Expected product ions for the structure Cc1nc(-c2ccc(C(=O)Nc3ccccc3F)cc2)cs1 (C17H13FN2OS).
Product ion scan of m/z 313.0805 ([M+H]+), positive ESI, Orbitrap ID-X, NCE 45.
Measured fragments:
90.034 (3, C6H4N+), 91.054 (5), 110.040 (55, C6H5FN+), 135.026 (23), 138.035 (31, C7H5FNO+), 174.037 (15, C10H8NS+), 176.053 (100, C10H10NS+), 202.032 (86, C11H8NOS+), 313.081 (14, C17H14FN2OS+)
